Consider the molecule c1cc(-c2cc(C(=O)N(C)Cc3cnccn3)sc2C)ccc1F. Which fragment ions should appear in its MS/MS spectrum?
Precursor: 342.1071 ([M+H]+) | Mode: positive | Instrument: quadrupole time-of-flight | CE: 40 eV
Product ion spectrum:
219.028:100[C12H8FOS+] 191.033:2[C11H8FS+] 147.061:16
CCS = 184.2
